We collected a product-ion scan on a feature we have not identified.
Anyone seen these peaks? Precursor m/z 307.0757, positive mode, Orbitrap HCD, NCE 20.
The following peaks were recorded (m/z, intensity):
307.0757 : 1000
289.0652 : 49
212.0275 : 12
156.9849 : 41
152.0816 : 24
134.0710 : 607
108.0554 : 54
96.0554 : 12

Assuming [M+H]+, subtracting the adduct gives 307.0757 - 1.0073 = 306.0684 Da for the neutral.
Accurate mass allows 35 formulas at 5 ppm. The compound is C14H12ClFN4O (+0.2 ppm, 10 rings plus double bonds).
Fragment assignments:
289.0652 C14H11ClFN4+, loss of water (H2O)
156.9849 C7H3ClFO+, loss of C7H10N4
134.0710 C7H8N3+, loss of C7H5ClFNO
108.0554 C5H6N3+, loss of C9H7ClFNO
Which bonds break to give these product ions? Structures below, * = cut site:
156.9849 *C(=O)c1cc(F)cc(Cl)c1
134.0710 *C1CN(c2cnccn2)C1
Assigned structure O=C(NC1CN(c2cnccn2)C1)c1cc(F)cc(Cl)c1; molecular formula C14H12ClFN4O.
